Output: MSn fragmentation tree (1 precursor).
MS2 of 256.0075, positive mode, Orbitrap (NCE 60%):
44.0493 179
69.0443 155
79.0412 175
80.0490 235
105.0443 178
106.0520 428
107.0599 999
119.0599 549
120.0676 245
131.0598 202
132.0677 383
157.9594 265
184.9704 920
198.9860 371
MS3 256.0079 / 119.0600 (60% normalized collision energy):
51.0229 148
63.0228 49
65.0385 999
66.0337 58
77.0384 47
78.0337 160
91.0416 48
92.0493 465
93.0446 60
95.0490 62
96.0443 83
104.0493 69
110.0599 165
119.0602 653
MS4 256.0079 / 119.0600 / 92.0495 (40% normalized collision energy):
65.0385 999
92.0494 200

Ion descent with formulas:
C9H11BrN3O+, minus C2H4BrNO gives C7H7N2+, minus CHN gives C6H6N+
Adduct: [M+H]+
Formula: C9H10BrN3O
Smiles: C1CNC(=O)CN1c1cncc(Br)c1
